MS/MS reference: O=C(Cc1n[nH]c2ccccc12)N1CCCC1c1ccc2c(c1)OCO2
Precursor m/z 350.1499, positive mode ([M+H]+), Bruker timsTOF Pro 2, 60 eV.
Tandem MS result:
strong (>30%): 115.054 117.070 131.061
medium (5-30%): 77.038 91.054 104.050 127.054 145.065 159.055
weak (<5%): 70.065 103.054 135.044
